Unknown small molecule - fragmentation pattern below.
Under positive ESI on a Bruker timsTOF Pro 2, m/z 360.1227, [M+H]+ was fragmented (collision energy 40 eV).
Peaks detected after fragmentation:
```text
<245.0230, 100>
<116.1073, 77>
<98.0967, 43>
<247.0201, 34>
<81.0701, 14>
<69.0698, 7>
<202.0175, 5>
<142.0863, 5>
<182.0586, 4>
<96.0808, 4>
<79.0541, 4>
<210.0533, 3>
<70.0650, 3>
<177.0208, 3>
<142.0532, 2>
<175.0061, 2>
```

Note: [M+H]+ assumed; M = 360.1227 - 1.0073 = 359.1154 Da.
Candidates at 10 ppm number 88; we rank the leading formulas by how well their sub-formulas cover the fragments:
C12H15F2N7O4 +0.2 ppm, 89%
C14H21N3O6S +0.9 ppm, 89%
C17H18ClN5O2 +1.5 ppm, 89%
C15H17N7O2S -2.8 ppm, 89%
Tie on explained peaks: C17H18ClN5O2 vs C12H15F2N7O4. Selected C17H18ClN5O2 at +1.5 ppm, RDBE 11.
Key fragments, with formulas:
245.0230 C11H6ClN4O+, loss of C6H13NO
116.1073 C6H14NO+, loss of C11H5ClN4O
98.0967 C6H12N+, loss of C11H7ClN4O2
81.0701 C6H9+, loss of C11H10ClN5O2
69.0698 C5H9+, loss of C12H10ClN5O2
Matched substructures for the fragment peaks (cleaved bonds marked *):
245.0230 *C(=O)Nc1ccn(-c2ccc(C#N)cc2Cl)n1
116.1073 *N1CC(C)C(CO)C1
98.0967 *CC1CN(*)CC1C
Taken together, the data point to CC1CN(C(=O)Nc2ccn(-c3ccc(C#N)cc3Cl)n2)CC1CO (C17H18ClN5O2).
